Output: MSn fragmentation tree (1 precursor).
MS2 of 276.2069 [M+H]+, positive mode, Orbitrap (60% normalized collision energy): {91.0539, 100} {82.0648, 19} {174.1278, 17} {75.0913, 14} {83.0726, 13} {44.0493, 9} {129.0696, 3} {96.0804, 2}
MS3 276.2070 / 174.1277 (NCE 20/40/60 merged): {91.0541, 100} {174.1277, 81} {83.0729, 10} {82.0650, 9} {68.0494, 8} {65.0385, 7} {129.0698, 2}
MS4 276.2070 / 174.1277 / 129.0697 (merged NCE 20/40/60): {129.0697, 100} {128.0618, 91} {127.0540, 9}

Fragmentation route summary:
C16H26N3O+, minus C4H10N2O gives C12H16N+, minus C2H7N gives C10H9+
Formula: C16H25N3O
Smiles: CN(C)N(C)C(=O)C1(Cc2ccccc2)CCCNC1
